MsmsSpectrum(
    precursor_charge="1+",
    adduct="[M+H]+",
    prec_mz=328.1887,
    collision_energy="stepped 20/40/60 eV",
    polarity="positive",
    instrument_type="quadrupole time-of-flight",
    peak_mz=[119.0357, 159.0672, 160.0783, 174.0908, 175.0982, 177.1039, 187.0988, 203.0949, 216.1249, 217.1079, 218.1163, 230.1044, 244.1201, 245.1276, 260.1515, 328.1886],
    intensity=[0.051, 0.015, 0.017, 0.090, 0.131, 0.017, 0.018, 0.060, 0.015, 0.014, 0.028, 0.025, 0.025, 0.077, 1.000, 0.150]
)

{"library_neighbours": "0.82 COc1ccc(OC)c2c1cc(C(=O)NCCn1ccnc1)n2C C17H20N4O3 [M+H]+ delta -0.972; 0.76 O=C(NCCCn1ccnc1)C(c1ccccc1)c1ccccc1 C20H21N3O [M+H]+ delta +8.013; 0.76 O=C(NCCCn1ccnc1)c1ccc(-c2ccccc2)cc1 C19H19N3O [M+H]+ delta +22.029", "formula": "C16H21N7O", "fragments": "260.1515 C13H18N5O+, 245.1276 C12H15N5O+, 203.0949 C10H11N4O+, 175.0982 C9H11N4+, 119.0357 C5H3N4+", "smiles": "c1(C(=O)N(C)CCn2cccn2)cc(C(C)(C)C)n2ncnc2n1"}
